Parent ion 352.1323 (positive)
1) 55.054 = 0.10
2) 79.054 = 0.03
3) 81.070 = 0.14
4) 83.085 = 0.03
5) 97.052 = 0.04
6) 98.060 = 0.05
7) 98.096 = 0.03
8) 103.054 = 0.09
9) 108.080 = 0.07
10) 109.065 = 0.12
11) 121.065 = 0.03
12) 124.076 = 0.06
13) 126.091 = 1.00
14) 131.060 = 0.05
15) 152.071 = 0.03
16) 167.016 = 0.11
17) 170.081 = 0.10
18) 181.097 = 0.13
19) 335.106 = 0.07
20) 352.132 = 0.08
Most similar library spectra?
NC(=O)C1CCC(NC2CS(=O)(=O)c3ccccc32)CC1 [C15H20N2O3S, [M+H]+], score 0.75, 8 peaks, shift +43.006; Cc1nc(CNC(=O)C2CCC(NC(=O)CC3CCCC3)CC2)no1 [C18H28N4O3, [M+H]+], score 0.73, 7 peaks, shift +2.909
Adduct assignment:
[M+H]+
What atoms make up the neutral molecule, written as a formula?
C16H21N3O4S
Which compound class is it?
Benzenoids > Benzene and substituted derivatives > Benzenesulfonamides
Proposed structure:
CCC1=C(C)CN(C(=O)NCCc2ccc(S(N)(=O)=O)cc2)C1=O
Instrument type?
Orbitrap ID-X
Energy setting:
stepped or merged NCE 20/30/60
